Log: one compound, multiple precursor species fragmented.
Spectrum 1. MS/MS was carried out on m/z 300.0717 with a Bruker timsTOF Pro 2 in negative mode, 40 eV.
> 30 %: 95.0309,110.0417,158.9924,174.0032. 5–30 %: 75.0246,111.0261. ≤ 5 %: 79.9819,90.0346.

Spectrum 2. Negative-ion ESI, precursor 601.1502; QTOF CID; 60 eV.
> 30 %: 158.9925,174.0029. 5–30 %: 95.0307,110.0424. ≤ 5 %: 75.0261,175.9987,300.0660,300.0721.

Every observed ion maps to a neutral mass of 301.0790 from 300.0717 as [M-H]-; 301.0787 from 601.1502 as [2M-H]-.
FORMULA	C13H16FNO4S
FRAGMENTS	from the [M-H]- precursor, 174.0032 C6H5FNO2S-; 158.9924 C6H4FO2S-; 95.0309 C6H4F-
SMILES	O=C(O)C1(NS(=O)(=O)c2cccc(F)c2)CCCCC1
NAME	1-(3-fluorobenzenesulfonamido)cyclohexane-1-carboxylic acid
